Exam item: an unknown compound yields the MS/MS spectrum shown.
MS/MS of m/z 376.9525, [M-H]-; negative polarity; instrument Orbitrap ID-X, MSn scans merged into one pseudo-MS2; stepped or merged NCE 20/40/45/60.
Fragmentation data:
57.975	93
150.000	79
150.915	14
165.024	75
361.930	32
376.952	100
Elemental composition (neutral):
C14H11BrN4S2
SMILES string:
CSc1cnc(Nc2nc(-c3ccc(Br)cc3)cs2)nc1
